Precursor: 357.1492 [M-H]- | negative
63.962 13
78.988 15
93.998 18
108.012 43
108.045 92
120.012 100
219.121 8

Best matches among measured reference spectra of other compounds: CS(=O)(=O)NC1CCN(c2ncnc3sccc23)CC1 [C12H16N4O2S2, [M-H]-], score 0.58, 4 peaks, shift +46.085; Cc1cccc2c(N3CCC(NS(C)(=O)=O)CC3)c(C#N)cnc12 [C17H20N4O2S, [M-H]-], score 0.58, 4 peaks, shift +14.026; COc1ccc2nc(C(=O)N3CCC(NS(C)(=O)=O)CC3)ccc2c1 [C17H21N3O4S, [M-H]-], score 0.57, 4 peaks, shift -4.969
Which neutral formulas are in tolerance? C16H26N2O5S (+0.7 ppm), C9H21ClF2N10O (+2.3 ppm), C19H22F4O2 (+2.5 ppm), C14H23FN6O2S (-6.3 ppm), C11H24F2N6O3S (-9.5 ppm); 74 CHNOPSFCl formulas within 10 ppm
Composition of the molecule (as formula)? C16H26N2O5S
Annotate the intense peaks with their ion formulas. 120.012 C3H6NO2S-, 108.045 C6H6NO-, 108.012 C2H6NO2S-, 93.998 CH4NO2S-, 63.962 O2S-
Resolved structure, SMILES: COC(=O)c1oc(CN2CCCCC2CCNS(C)(=O)=O)cc1C
Any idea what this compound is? methyl 5-{[2-(2-methanesulfonamidoethyl)piperidin-1-yl]methyl}-3-methylfuran-2-carboxylate
MS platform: Bruker timsTOF Pro 2
Collision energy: 40 eV
Collision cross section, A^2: 188.3
